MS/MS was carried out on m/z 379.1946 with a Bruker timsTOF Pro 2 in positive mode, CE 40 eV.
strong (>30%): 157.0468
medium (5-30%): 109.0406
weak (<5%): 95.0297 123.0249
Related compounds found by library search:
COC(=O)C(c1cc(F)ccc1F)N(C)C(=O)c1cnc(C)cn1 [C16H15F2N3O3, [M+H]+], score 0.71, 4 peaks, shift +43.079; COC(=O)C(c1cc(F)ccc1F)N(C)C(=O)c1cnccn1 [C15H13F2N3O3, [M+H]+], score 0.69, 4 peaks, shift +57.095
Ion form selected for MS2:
[M+H]+
Give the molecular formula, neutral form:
C19H24F2N4O2
Give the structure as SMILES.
c1nn(C)cc1C(=O)NCC1CCN(Cc2cc(F)c(OC)c(F)c2)CC1
